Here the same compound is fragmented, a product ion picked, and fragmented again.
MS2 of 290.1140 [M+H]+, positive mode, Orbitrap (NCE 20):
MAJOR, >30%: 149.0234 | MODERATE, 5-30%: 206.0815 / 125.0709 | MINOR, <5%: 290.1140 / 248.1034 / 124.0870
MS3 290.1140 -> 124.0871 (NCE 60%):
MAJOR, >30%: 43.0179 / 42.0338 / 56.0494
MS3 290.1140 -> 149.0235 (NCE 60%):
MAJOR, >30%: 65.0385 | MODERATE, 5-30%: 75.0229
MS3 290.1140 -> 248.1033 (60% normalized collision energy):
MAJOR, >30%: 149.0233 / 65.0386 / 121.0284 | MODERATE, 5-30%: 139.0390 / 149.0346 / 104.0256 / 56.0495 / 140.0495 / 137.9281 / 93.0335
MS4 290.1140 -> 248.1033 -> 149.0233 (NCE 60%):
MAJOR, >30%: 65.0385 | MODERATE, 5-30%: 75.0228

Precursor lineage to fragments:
C14H16N3O4+ -(C8H6O4)-> C6H10N3+
C14H16N3O4+ -(C6H11N3O)-> C8H5O3+
C14H16N3O4+ -(C2H2O)-> C12H14N3O3+ -(C4H9N3)-> C8H5O3+
1. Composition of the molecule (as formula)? C14H15N3O4
2. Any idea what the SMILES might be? CCC(NC(=O)c1cccc(C(=O)O)c1)c1noc(C)n1
